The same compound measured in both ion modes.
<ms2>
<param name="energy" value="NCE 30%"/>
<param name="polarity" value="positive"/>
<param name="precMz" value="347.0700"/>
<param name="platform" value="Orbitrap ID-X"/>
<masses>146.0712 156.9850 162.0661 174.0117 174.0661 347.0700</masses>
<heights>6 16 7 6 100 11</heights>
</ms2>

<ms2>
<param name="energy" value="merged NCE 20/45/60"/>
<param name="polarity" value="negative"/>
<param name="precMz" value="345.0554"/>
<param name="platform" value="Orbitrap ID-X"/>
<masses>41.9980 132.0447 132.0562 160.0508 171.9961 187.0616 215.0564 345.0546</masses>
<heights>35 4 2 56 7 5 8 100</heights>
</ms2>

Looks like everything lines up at 346.0627 from 347.0700 as [M+H]+; 346.0627 from 345.0554 as [M-H]- neutral.
1. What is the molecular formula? C16H12ClFN4O2
2. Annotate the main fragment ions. from the [M+H]+ precursor, 174.0661 C9H8N3O+, 174.0117 C7H6ClFNO+, 162.0661 C8H8N3O+, 156.9850 C7H3ClFO+, 146.0712 C8H8N3+
3. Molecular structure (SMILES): O=C(c1cc(F)ccc1Cl)N1CCc2nc3cc[nH]n3c(=O)c2C1
